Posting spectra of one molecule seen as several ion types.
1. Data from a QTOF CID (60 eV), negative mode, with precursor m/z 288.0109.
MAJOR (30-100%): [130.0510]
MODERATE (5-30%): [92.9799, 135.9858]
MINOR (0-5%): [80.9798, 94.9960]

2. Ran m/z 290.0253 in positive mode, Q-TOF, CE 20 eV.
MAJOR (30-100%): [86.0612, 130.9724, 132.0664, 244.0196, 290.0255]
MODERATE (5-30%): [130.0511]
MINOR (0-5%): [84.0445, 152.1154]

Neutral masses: 289.0182 from 288.0109 as [M-H]-, 289.0180 from 290.0253 as [M+H]+.
Empirical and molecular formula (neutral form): C11H12ClNO4S. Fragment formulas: from the [M+H]+ precursor, 244.0196 C10H11ClNO2S+; 132.0664 C5H10NO3+; 130.9724 C5H4ClS+; 130.0511 C5H8NO3+; 86.0612 C4H8NO+. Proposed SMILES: C(=O)(O)C1CN(C(=O)Cc2ccc(Cl)s2)CCO1.
